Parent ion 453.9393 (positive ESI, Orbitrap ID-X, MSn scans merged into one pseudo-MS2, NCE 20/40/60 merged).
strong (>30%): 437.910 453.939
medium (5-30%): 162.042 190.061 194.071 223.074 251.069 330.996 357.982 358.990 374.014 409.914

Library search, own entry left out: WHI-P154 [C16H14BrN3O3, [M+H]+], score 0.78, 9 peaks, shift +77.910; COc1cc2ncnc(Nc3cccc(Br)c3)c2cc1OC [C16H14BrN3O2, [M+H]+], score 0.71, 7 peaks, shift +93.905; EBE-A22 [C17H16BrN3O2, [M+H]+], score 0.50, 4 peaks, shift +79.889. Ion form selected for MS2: [M+H]+. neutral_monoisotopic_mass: 452.9324. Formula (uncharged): C16H13Br2N3O3. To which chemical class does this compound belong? Diazanaphthalenes / Benzodiazines. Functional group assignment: phenol, methoxy, aniline nitrogen, benzene ring, pyrimidine, aryl bromide. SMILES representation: COc1cc2ncnc(Nc3cc(Br)c(O)c(Br)c3)c2cc1OC. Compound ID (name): WHI-P97.
